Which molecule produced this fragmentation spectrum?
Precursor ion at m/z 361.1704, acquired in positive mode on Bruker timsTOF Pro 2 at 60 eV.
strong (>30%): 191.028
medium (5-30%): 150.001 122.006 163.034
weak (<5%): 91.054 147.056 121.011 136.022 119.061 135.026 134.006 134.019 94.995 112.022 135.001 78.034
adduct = [M+H]+
formula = C18H24N4O2S
groups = amide, tertiary amine, morpholine, pyrrolidine, thiophene, pyrazole
smiles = CC1C(N2CCOCC2)CCN1C(=O)c1cn(C)nc1-c1cccs1
name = 4-[(2R,3R)-2-methyl-1-[1-methyl-3-(thiophen-2-yl)-1H-pyrazole-4-carbonyl]pyrrolidin-3-yl]morpholine
